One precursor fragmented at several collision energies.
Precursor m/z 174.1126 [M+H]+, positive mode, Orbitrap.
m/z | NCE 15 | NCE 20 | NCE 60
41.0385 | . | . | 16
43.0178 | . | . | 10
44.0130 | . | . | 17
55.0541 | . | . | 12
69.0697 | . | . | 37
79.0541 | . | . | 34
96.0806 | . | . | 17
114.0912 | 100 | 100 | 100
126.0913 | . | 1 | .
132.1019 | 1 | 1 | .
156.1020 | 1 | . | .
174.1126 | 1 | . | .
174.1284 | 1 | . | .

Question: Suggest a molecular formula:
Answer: C8H15NO3
Question: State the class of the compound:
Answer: Fatty acids and conjugates
Question: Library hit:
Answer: 6-Acetamidohexanoic acid
Question: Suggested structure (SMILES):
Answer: CC(=O)NCCCCCC(=O)O
